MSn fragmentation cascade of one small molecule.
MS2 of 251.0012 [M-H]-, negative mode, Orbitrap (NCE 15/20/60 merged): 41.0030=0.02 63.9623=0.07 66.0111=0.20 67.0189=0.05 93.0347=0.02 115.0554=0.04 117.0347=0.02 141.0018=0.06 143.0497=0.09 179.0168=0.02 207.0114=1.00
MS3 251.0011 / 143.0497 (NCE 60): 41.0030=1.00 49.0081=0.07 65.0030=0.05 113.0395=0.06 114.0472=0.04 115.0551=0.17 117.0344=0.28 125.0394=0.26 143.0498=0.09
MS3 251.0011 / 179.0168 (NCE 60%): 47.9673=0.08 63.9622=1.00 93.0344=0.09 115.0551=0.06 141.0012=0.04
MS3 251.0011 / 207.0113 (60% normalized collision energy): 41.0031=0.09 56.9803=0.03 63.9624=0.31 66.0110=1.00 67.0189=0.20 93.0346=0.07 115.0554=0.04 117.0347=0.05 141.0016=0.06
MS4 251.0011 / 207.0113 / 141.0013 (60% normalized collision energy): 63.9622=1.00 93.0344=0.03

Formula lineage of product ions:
C11H7O5S-, minus C2O3 gives C9H7O2S-
C11H7O5S-, minus CO2 gives C10H7O3S-, minus C4H2O gives C6H5O2S-
Based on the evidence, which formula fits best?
C11H8O5S
Proper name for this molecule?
2-(benzenesulfonyl)furan-3-carboxylic acid
Structural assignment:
O=C(O)c1ccoc1S(=O)(=O)c1ccccc1
